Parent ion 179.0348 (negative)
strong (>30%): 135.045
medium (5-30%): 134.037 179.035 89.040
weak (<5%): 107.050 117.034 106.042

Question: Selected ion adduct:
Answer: [M-H]-
Question: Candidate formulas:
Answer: C7H10F2OS (+0.2 ppm), C9H8O4 (-1.0 ppm), C4H9ClN4O2 (+3.7 ppm)
Question: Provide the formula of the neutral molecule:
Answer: C9H8O4
Question: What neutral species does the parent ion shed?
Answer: CO2 (carbon dioxide) to 135.045
Question: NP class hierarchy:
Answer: Shikimates and Phenylpropanoids / Phenylpropanoids (C6-C3) / Cinnamic acids and derivatives
Question: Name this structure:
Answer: caffeic acid
Question: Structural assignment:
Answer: O=C(O)C=Cc1ccc(O)c(O)c1
Question: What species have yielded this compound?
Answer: Vitis vinifera, Olea europaea, Actaea racemosa and 432 more
Question: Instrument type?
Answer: Orbitrap ID-X, MSn scans merged into one pseudo-MS2
Question: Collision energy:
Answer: merged NCE 20/30/40/60
